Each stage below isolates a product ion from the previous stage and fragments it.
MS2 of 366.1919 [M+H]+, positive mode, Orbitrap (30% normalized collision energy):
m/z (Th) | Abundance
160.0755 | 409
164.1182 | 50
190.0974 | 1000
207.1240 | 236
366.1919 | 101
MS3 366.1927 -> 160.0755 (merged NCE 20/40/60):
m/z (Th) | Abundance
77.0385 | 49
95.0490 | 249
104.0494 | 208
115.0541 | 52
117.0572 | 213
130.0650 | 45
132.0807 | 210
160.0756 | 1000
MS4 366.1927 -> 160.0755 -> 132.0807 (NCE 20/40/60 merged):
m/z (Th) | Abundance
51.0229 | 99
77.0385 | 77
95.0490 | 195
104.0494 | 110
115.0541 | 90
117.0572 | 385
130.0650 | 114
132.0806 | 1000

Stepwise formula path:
C20H24N5O2+ -(C10H14N4O)-> C10H10NO+ -(CO)-> C9H10N+
Question: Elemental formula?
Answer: C20H23N5O2
Question: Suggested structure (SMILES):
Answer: O=C(Nc1ccc(N2CCCC2)nc1)NC1CC(=O)N(c2ccccc2)C1
